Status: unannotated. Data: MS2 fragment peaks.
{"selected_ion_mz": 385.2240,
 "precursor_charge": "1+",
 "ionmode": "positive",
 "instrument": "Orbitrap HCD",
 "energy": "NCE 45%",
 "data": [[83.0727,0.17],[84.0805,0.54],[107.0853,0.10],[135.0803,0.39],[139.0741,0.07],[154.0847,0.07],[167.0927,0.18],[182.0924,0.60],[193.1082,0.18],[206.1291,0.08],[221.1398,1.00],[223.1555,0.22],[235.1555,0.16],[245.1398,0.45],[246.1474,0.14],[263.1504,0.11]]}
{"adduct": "[M+H]+", "formula": "C21H28N4O3", "groups": "amide; benzene ring; piperidine", "name": "N-[1-ETHYL-6-OXO-5-(PIPERIDIN-1-YL)-1,6-DIHYDROPYRIDAZIN-4-YL]-2-(4-ETHYLPHENOXY)ACETAMIDE", "smiles": "CCc1ccc(OCC(=O)Nc2cnn(CC)c(=O)c2N2CCCCC2)cc1"}
